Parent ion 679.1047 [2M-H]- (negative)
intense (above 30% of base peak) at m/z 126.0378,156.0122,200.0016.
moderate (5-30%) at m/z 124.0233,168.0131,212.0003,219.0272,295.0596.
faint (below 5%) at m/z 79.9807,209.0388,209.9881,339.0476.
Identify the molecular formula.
C14H16N2O4S2
Predicted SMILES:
c1(CCNS(=O)(=O)c2cccc(C(=O)O)c2)ncc(CC)s1
Instrument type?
Bruker timsTOF Pro 2
Energy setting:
60 eV
CCS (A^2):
239.5
